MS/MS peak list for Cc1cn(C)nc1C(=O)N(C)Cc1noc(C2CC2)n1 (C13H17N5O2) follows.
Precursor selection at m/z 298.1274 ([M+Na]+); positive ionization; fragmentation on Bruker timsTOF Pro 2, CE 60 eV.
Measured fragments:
[67.0423 60]
[81.0575 36]
[109.0850 84]
[123.0550 100]
[123.0924 34]
[135.0913 54]
[137.1062 25]
[151.1225 23]
[153.1293 43]
CCS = 173.3
